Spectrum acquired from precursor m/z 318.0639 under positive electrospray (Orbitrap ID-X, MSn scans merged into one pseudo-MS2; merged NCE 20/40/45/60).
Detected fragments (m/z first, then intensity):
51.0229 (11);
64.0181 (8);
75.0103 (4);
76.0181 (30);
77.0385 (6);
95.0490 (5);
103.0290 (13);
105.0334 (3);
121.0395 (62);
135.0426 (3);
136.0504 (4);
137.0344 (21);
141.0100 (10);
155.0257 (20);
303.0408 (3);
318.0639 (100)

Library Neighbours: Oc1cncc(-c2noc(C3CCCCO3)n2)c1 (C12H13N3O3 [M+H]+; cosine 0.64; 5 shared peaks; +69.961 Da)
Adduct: [M+H]+
Neutral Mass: 317.0567
Formula: C15H12ClN3O3
Diagnostic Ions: 77.0385 = phenyl
Smiles: c1[nH]c(=O)ccc1-c1noc(Cc2ccc(OC)c(Cl)c2)n1
Name: 5-{5-[(3-CHLORO-4-METHOXYPHENYL)METHYL]-1,2,4-OXADIAZOL-3-YL}-1,2-DIHYDROPYRIDIN-2-ONE
